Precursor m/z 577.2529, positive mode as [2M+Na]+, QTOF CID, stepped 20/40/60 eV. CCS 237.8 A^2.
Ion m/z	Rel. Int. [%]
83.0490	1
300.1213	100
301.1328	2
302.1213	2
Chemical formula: C15H19NO4
Which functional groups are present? carboxylic acid, amide, methoxy, benzene ring
What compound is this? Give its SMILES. COC1(CC(=O)Nc2ccc(C(=O)O)c(C)c2)CCC1
